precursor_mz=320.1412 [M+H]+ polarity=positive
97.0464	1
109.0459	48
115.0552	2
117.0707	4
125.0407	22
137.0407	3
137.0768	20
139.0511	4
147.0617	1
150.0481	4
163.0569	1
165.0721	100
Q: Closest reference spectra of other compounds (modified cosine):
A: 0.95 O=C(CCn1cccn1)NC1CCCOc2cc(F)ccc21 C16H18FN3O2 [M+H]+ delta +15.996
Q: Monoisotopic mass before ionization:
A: 319.1332
Q: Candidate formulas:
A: C17H22NO3P (+0.6 ppm), C16H18FN3O3 (+2.2 ppm), C14H15F2N7 (-5.6 ppm); 45 CHNOPSFCl formulas within 10 ppm
Q: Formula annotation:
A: C16H18FN3O3
Q: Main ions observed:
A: 165.0721 C10H10FO+; 125.0407 C7H6FO+; 109.0459 C7H6F+
Q: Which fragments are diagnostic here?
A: 109.0459 = fluorobenzyl
Q: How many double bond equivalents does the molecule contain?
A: 9
Q: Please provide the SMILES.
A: C(CC(=O)NC1CCCOc2cc(F)ccc21)c1nc(C)no1
Q: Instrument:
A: Bruker timsTOF Pro 2
Q: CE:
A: 40 eV
Q: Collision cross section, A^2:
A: 177.8
